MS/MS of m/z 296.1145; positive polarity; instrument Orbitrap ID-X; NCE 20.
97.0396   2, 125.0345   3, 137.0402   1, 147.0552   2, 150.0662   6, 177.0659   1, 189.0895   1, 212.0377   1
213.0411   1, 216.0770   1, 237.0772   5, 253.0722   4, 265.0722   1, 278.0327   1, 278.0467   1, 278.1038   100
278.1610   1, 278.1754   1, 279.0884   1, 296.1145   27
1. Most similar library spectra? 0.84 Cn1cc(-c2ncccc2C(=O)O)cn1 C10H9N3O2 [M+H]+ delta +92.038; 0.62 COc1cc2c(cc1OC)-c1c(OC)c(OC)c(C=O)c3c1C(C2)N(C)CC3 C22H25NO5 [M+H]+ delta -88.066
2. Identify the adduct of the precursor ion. [M+H]+
3. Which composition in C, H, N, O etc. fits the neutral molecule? C15H13N5O2
4. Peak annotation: 278.1038 C15H12N5O+; 150.0662 C7H8N3O+
5. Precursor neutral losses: H2O (water) to 278.1038
6. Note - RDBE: 12
7. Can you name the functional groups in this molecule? amide, benzene ring, pyrimidine
8. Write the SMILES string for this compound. CN(Cc1nc(=O)c2ccccc2[nH]1)C(=O)c1cnccn1
